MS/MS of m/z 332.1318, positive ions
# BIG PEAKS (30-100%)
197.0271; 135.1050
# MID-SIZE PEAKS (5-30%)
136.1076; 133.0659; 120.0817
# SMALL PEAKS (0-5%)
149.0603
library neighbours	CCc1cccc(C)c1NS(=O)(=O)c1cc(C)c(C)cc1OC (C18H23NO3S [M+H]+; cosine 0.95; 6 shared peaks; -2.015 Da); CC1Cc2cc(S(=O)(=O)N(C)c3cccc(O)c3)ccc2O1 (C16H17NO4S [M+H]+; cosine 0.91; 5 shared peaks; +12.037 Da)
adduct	[M+H]+
neutral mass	331.1242
candidate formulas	C16H15F2N5O (+0.2 ppm), C18H21NO3S (+0.9 ppm), C14H23ClN3O2P (+8.7 ppm); 53 CHNOPSFCl formulas within 10 ppm
formula	C18H21NO3S
precursor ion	C18H22NO3S+
smiles	CCc1cccc(C)c1NS(=O)(=O)c1ccc2c(c1)CC(C)O2
instrument	Bruker timsTOF Pro 2
collision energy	20 eV
ccs	198.6
